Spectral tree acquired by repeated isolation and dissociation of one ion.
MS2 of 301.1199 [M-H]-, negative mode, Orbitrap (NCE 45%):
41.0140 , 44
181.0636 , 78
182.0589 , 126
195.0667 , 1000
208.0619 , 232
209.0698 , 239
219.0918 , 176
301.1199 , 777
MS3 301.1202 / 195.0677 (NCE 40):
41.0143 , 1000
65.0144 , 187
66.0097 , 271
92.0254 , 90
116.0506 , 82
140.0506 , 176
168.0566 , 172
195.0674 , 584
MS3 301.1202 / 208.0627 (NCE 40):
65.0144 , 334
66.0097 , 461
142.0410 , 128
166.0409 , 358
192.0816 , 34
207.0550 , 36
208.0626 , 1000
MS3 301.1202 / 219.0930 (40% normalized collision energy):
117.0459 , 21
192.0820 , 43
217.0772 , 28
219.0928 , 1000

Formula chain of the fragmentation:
C17H13N6-, minus C6H6N2 gives C11H7N4-
C17H13N6-, minus C6H7N gives C11H6N5-
Question: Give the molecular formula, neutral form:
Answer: C17H14N6
Question: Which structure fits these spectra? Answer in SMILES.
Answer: c1ccc(-c2cc(NCc3cccnc3)n3ncnc3n2)cc1
